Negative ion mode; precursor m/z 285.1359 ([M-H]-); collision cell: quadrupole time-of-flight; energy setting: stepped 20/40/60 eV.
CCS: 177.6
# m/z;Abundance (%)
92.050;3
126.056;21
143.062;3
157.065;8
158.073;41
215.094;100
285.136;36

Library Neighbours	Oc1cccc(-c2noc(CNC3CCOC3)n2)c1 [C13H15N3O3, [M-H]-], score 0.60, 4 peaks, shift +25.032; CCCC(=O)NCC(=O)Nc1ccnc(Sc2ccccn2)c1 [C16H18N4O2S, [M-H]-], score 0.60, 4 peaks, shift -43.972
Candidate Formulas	C15H18N4O2 (+0.7 ppm), C15H26OS2 (+2.3 ppm), C10H19ClN8 (+3.7 ppm), C9H23ClN4O4 (+8.4 ppm), C13H17F3N4 (+9.2 ppm); 24 CHNOPSFCl formulas within 10 ppm
Formula	C15H18N4O2
Smiles	c1ccccc1-n1ccc(NC(=O)CNC(=O)CCC)n1
